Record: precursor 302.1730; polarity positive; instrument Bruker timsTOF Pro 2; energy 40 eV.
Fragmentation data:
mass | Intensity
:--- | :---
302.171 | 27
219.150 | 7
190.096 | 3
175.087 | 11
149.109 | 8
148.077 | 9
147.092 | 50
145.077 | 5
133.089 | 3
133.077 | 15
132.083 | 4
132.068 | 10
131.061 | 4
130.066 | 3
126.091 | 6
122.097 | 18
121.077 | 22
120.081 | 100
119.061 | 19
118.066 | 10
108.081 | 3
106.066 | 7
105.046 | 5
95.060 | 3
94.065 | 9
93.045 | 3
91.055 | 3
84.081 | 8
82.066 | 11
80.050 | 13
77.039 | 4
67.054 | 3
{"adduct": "[M+H]+", "formula": "C14H19N7O", "smiles": "O=C(NCC1CC1)C1CCCN(c2ccc3nnnn3n2)C1"}
